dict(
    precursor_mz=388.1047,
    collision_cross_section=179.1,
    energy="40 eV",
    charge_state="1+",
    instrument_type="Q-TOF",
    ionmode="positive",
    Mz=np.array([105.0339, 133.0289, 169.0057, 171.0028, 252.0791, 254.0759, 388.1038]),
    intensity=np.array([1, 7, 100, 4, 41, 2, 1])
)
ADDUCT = [M+H]+
FORMULA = C17H17ClF3N3O2
GROUPS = carboxylic acid; tertiary amine; benzene ring; piperidine; pyrazole; trifluoromethyl; aryl chloride
SMILES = O=C(O)c1cccc(CN2CCC(n3ccc(C(F)(F)F)n3)CC2)c1Cl
